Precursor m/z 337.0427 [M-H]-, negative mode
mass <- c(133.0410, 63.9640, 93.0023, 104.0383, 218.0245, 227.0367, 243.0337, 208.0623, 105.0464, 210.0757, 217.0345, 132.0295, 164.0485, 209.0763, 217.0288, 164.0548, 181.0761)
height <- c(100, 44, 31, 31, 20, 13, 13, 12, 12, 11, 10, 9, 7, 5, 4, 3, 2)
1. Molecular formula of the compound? C15H15ClN2O3S
2. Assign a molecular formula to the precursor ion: C15H14ClN2O3S-
3. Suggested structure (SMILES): C(C)S(=O)(=O)Nc1ccc(NC(=O)c2cccc(Cl)c2)cc1
4. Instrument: Bruker timsTOF Pro 2
5. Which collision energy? 60 eV
6. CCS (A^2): 180.2
